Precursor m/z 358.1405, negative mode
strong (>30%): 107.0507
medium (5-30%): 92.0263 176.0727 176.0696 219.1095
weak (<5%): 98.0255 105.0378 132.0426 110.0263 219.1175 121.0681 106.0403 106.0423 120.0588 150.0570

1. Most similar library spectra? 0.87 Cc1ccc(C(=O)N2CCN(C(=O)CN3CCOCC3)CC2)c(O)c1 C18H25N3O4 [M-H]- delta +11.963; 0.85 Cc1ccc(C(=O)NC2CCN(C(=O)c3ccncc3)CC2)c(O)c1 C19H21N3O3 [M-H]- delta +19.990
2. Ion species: [M-H]-
3. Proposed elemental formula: C18H21N3O5
4. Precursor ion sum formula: C18H20N3O5-
5. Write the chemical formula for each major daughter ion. 176.0727 C10H10NO2-, 107.0507 C7H7O-, 98.0255 C4H4NO2-
6. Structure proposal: Cc1ccc(C(=O)N2CCN(C(=O)CN3C(=O)CCC3=O)CC2)c(O)c1
7. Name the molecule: 1-{2-[4-(2-hydroxy-4-methylbenzoyl)piperazin-1-yl]-2-oxoethyl}pyrrolidine-2,5-dione
8. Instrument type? Bruker timsTOF Pro 2
9. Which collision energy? 60 eV
10. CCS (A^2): 184.6
